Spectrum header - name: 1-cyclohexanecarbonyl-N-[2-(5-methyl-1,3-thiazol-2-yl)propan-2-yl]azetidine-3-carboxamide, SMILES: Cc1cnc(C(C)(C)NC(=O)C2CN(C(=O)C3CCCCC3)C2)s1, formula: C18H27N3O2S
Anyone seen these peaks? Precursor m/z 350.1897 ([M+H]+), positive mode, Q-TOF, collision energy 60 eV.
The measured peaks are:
         m/z       I(rel)          Ion
    140.0534          999     C7H10NS+
     73.0115          269
    100.0219          150      C4H6NS+
    112.0221           50
     83.0863           47       C6H11+
CCS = 182.5
